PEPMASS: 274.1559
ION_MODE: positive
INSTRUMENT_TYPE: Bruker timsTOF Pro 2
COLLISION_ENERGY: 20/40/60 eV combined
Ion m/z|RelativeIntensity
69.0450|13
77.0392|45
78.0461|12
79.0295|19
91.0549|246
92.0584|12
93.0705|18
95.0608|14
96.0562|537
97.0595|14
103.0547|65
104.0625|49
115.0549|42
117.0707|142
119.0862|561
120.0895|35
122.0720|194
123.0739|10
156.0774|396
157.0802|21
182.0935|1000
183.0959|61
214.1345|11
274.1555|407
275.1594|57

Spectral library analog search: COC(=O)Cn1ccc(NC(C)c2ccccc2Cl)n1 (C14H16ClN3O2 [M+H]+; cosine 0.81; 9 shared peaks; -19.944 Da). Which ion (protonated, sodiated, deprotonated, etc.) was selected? [M+H]+. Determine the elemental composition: C15H19N3O2. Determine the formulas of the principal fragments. 182.0935 C8H12N3O2+, 119.0862 C9H11+, 96.0562 C4H6N3+. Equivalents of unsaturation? 8. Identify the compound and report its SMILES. COC(=O)Cn1ccc(NC(C)c2ccccc2C)n1.
